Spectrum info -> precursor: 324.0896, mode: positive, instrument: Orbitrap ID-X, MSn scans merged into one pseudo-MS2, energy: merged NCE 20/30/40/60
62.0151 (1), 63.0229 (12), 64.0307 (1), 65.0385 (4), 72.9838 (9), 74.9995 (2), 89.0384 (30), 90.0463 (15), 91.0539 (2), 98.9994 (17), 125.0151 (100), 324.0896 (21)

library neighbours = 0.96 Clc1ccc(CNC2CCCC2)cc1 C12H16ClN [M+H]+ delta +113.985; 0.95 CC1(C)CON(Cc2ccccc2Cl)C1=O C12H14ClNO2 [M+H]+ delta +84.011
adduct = [M+H]+
formula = C18H14ClN3O
precursor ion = C18H15ClN3O+
fragments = 125.0151 C7H6Cl+; 90.0463 C7H6+; 89.0384 C7H5+
diagnostic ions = 125.0151 = chlorobenzyl
name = 2-benzyl-5-[(2-chlorobenzyl)amino]-1,3-oxazole-4-carbonitrile
smiles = N#Cc1nc(Cc2ccccc2)oc1NCc1ccccc1Cl
